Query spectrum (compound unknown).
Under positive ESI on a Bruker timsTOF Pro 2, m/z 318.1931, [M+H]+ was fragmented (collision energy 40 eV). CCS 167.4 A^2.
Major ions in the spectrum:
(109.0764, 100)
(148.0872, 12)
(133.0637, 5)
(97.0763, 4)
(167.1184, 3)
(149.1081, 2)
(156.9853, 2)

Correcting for [M+H]+, the parent compound comes out at 318.1931 - 1.0073 = 317.1858 Da.
Of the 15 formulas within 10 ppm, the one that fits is C16H23N5O2 (+2.0 ppm, RDBE 8).
The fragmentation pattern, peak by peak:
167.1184 C9H15N2O+, loss of C7H9N3O
148.0872 C8H10N3+, loss of C8H14N2O2
109.0764 C6H9N2+, loss of C10H15N3O2
97.0763 C5H9N2+, loss of C11H15N3O2
Hit: (2R,3R)-N-[(1,5-dimethyl-1H-pyrazol-4-yl)methyl]-2-(1-methyl-1H-pyrazol-5-yl)oxane-3-carboxamide, C16H23N5O2, Cc1c(CNC(=O)C2CCCOC2c2ccnn2C)cnn1C
